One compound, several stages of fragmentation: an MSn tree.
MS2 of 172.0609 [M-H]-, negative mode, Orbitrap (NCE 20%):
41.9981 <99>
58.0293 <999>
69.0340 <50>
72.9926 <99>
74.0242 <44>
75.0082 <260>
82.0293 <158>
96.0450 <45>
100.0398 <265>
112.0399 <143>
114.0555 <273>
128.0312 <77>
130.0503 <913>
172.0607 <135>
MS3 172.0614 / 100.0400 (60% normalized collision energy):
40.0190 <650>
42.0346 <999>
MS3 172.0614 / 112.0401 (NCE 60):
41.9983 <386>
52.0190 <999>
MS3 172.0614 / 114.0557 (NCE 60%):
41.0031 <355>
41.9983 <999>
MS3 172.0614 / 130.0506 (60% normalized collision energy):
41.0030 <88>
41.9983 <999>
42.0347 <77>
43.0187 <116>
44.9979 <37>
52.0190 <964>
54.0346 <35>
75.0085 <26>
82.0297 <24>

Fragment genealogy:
C7H10NO4-, minus C3H4O2 gives C4H6NO2-
C7H10NO4-, minus C2H4O2 gives C5H6NO2-
C7H10NO4-, minus C2H2O2 gives C5H8NO2-
C7H10NO4-, minus C2H2O gives C5H8NO3-
Q: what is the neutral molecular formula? C7H11NO4. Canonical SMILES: CC(=O)N1CC(OCC(=O)O)C1.
